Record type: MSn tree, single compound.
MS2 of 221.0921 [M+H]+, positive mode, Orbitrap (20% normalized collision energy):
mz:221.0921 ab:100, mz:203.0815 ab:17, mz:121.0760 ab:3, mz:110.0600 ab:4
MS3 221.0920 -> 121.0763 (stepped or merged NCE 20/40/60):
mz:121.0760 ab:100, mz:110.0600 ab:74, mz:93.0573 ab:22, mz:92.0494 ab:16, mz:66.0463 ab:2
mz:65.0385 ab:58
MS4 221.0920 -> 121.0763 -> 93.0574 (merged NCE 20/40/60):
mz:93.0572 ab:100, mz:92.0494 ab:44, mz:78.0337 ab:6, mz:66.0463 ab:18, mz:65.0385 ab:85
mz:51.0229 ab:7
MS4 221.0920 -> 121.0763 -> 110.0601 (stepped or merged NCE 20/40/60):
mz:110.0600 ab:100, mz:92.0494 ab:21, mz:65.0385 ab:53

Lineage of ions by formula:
C11H13N2O3+ -(C4H4O3)-> C7H9N2+ -(CH2N)-> C6H7N+
formula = C11H12N2O3
smiles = O=C(O)C1CC(=O)N(Cc2ccccn2)C1
